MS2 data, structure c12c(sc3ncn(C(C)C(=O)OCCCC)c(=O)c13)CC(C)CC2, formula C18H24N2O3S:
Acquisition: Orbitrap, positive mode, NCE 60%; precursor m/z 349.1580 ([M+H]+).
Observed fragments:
170.0267/0.024
179.0272/0.087 "C8H7N2OS+"
194.0631/0.112
203.0635/0.044 "C11H11N2S+"
221.0741/1.000 "C11H13N2OS+"
247.0895/0.031 "C13H15N2OS+"
293.0953/0.051 "C14H17N2O3S+"
